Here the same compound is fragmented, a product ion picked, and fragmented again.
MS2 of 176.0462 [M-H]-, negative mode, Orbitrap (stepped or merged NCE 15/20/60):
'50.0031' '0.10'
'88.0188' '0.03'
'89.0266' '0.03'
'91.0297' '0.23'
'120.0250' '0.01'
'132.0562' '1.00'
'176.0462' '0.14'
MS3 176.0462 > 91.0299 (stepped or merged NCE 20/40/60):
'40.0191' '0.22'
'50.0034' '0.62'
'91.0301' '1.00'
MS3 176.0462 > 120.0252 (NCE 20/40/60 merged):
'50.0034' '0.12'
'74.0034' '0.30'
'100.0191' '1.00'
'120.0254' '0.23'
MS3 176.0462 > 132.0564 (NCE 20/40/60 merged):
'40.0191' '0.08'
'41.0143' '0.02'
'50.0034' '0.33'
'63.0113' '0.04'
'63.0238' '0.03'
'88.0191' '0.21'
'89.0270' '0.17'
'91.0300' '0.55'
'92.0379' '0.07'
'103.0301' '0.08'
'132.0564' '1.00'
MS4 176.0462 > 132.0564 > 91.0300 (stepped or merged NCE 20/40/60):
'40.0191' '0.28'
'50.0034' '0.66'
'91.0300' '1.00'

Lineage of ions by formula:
C8H6N3O2- -(CO2)-> C7H6N3- -(C2H3N)-> C5H3N2-
{"formula": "C8H7N3O2", "smiles": "Cc1nnc2ccc(C(=O)O)cn12"}
